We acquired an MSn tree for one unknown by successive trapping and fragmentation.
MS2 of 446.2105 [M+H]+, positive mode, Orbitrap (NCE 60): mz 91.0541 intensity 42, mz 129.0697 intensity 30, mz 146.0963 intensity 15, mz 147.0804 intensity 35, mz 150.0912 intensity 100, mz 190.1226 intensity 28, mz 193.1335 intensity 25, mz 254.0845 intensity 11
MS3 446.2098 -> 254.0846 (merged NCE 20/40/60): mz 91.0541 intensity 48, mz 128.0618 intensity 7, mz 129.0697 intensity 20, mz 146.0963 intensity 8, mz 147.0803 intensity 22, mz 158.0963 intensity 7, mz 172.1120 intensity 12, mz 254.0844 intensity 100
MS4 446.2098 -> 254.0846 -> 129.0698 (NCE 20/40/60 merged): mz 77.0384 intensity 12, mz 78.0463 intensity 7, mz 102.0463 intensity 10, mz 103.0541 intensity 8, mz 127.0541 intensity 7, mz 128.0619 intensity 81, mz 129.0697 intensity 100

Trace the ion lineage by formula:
C23H32N3O4S+ -(C11H16N2O)-> C12H16NO3S+ -(C2H7NO3S)-> C10H9+
- Elemental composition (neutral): C23H31N3O4S
- Translate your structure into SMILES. COc1ccccc1N1CCN(S(=O)(=O)CCNC(=O)CCCc2ccccc2)CC1
